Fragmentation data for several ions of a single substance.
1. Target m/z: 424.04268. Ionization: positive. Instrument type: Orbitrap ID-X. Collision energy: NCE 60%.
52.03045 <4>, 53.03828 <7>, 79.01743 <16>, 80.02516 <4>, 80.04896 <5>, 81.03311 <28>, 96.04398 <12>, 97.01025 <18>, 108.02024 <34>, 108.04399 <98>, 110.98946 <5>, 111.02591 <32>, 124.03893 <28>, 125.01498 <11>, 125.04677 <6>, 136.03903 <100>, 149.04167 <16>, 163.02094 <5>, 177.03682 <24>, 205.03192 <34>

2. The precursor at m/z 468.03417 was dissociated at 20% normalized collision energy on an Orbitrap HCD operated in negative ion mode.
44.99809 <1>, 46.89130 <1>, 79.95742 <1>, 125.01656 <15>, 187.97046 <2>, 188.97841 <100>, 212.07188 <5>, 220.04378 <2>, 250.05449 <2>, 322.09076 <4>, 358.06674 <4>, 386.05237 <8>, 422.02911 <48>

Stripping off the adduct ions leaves 423.0354 from 424.04268 as [M+H]+, 423.0360 from 468.03417 as [M+HCOO]-.
1. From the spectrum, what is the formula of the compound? C19H18ClNO4S2
2. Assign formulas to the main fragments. from the [M+HCOO]- precursor, 422.02911 C19H17ClNO4S2-; 386.05237 C19H16NO4S2-; 188.97841 C7H6ClO2S-; 125.01656 C7H6Cl-
3. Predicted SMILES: O=C(NCCc1cccs1)c1ccc(CS(=O)(=O)Cc2ccccc2Cl)o1
